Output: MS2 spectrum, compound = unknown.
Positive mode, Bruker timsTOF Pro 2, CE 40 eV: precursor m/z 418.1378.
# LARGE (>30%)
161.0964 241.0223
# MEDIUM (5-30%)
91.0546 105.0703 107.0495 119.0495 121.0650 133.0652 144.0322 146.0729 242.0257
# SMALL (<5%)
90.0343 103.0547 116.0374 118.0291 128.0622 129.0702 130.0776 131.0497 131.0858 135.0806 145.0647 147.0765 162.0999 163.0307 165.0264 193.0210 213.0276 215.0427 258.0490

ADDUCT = [M+H]+
NEUTRAL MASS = 417.1300
PRECURSOR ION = C21H19F3N3O3+
FRAGMENTS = 241.0223 C10H4F3N2O2+; 161.0964 C11H13O+; 144.0322 C8H4N2O+; 133.0652 C9H9O+; 121.0650 C8H9O+; 119.0495 C8H7O+; 105.0703 C8H9+; 91.0546 C7H7+
FORMULA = C21H18F3N3O3
RDBE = 13
GROUPS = amide; methoxy; benzene ring; trifluoromethyl
SMILES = COc1ccccc1C1(CNC(=O)c2cccc(-c3noc(C(F)(F)F)n3)c2)CC1
NAME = N-{[1-(2-methoxyphenyl)cyclopropyl]methyl}-3-[5-(trifluoromethyl)-1,2,4-oxadiazol-3-yl]benzamide
